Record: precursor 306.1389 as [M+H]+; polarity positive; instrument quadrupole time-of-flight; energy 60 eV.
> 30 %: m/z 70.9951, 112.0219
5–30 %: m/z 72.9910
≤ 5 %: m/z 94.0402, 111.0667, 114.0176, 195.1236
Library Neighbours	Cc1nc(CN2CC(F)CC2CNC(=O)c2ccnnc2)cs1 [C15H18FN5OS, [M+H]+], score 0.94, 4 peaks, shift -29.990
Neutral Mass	305.1310
Candidate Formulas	C15H25Cl2NO (+1.0 ppm), C11H20FN5O2S (-1.8 ppm), C14H19N5OS (+1.9 ppm), C13H24ClN3OS (-4.1 ppm), C10H21F2NO7 (+9.9 ppm); 28 CHNOPSFCl formulas within 10 ppm
Formula	C14H19N5OS
Fragments	112.0219 C5H6NS+, 111.0667 C4H7N4+
Smiles	C1CCC(Nc2ccnc(NCc3csc(C)n3)n2)CO1
